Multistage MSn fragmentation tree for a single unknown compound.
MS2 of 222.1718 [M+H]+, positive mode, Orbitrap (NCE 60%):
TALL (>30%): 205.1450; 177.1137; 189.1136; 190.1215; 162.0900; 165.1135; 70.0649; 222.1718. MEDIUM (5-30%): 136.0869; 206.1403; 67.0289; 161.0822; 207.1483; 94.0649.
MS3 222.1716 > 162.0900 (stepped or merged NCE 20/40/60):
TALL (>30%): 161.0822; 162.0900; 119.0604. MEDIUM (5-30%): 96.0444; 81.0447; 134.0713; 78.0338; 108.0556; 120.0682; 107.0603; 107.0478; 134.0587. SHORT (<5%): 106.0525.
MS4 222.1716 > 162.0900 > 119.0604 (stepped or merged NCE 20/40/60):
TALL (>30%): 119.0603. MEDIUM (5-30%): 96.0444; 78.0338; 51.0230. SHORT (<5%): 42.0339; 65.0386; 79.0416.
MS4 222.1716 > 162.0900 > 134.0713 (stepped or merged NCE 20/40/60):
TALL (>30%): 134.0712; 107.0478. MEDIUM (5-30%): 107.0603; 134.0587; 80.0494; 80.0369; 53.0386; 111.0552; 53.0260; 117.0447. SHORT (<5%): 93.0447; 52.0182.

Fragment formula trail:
C11H20N5+ -(C3H10N)-> C8H10N4+ -(CH3N2)-> C7H7N2+
C11H20N5+ -(C3H10N)-> C8H10N4+ -(CH2N)-> C7H8N3+
{"formula": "C11H19N5", "class": "Organonitrogen compounds / Amines", "smiles": "n1c(N2CCC(N)C2)cc(C(C)C)nc1N"}
